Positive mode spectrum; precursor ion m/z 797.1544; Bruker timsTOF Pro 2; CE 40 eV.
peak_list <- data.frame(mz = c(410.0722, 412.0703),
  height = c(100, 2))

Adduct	[2M+Na]+
Neutral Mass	387.0824
Formula	C17H17N5O2S2
